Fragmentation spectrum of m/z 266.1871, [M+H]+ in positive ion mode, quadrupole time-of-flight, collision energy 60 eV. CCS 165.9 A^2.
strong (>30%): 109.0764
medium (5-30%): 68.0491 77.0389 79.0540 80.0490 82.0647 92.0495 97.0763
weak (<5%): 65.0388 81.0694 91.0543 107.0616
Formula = C14H23N3O2
Groups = amide, morpholine, pyrazole
Smiles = Cc1cc(C)n(CC(=O)N2CC(C)OCC2(C)C)n1
Name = 2-(3,5-dimethyl-1H-pyrazol-1-yl)-1-(2,5,5-trimethylmorpholin-4-yl)ethan-1-one
